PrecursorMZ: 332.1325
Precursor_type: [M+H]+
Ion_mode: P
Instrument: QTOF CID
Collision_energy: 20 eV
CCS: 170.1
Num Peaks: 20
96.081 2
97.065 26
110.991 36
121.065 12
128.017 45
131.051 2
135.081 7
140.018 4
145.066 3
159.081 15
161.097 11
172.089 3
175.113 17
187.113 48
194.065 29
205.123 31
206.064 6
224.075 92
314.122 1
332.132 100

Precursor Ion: C18H22NO3S+
Formula: C18H21NO3S
Rdbe: 9
Groups: amide, methoxy, benzene ring, thiophene
Smiles: COc1ccccc1C1(CNC(=O)c2cccs2)CCOCC1
Name: N-{[4-(2-methoxyphenyl)oxan-4-yl]methyl}thiophene-2-carboxamide
